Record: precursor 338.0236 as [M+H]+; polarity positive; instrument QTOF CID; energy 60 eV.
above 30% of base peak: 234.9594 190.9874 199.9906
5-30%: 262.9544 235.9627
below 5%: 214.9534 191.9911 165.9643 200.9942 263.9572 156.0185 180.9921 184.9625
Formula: C13H11ClF3NO2S
Smiles: O=C(NCCCO)c1sc2cc(C(F)(F)F)ccc2c1Cl
